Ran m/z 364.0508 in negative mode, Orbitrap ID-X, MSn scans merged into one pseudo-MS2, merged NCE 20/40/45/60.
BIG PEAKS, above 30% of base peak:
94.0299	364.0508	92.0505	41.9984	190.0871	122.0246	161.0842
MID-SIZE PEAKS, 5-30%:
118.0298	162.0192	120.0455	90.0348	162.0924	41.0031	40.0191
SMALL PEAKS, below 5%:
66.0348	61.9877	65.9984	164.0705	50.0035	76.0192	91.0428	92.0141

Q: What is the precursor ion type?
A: [M-H]-
Q: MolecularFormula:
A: C18H17Cl2NO3
Q: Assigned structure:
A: Clc1cc(COC(=O)c2cccc(NC(=O)C(C)C)c2)ccc1Cl
